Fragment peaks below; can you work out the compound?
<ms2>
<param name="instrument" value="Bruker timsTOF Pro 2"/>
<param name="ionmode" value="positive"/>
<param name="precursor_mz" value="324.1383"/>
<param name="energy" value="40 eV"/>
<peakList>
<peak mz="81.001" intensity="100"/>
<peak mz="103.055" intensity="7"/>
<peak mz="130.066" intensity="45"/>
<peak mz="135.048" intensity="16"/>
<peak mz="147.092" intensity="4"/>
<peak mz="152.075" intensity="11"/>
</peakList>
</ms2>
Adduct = [M+H]+
Precursor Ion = C15H22N3O3S+
Fragments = 152.075 C5H14NO2S+, 135.048 C5H11O2S+, 130.066 C9H8N+, 103.055 C8H7+, 81.001 CH5O2S+
Formula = C15H21N3O3S
Rdbe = 7
Groups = sulfone, nitrile, urea, benzene ring
Smiles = O=S(C)(=O)CCC(C)NC(=O)NCCc1cccc(C#N)c1
